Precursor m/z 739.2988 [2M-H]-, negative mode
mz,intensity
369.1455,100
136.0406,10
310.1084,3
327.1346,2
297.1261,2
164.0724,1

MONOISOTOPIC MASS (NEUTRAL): 370.1529. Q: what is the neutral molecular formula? C20H22N2O5. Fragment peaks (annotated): 369.1455 C20H21N2O5-; 136.0406 C7H6NO2-. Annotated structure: CCOc1ccccc1C(CC(=O)Nc1ccc(C(=O)O)cc1)NC(C)=O. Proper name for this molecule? 4-[3-acetamido-3-(2-ethoxyphenyl)propanamido]benzoic acid. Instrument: Bruker timsTOF Pro 2. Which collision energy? 40 eV. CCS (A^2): 282.2.
